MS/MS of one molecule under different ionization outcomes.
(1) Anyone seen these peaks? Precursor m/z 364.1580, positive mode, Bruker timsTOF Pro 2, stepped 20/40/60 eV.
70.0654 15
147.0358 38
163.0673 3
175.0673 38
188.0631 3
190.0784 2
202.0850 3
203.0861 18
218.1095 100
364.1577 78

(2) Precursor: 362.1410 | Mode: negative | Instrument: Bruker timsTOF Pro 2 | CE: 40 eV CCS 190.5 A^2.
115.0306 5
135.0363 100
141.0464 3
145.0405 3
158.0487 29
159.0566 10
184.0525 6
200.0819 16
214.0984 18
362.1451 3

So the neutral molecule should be 363.1507 from 364.1580 as [M+H]+; 363.1483 from 362.1410 as [M-H]-.
Suggest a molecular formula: C20H18FN5O. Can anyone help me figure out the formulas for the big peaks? from the [M+H]+ precursor, 218.1095 C12H13FN3+; 188.0631 C10H7FN3+; 175.0673 C10H8FN2+; 147.0358 C8H4FN2+; 70.0654 C4H8N+. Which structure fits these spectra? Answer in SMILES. N#Cc1ccc(N2CCN(Cc3nc4ccccc4c(=O)[nH]3)CC2)c(F)c1.
